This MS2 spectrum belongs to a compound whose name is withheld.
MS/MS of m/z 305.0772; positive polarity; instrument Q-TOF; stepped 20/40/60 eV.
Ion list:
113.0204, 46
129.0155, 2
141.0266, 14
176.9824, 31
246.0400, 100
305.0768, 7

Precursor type [M+H]+; M(neutral) = 305.0772 - 1.0073 = 304.0699 Da.
66 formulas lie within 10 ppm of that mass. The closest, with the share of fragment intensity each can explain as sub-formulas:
C14H12N2O6 +1.3 ppm, 100%
C15H16N2OS2 -1.6 ppm, 100%
C12H14F2N2O3S +2.0 ppm, 100%
C12H14F2N2O3S and C14H12N2O6 tie on the fragments. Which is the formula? C12H14F2N2O3S (+2.0 ppm, RDBE 6).
Given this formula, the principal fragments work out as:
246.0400 C10H10F2NO2S+, loss of C2H5NO
176.9824 C6H3F2O2S+, loss of C6H12N2O
113.0204 C6H3F2+, loss of C6H12N2O3S
The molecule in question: 1-(2,3-difluorobenzenesulfonyl)-N-methylpyrrolidine-2-carboxamide (C12H14F2N2O3S), SMILES CNC(=O)C1CCCN1S(=O)(=O)c1cccc(F)c1F.
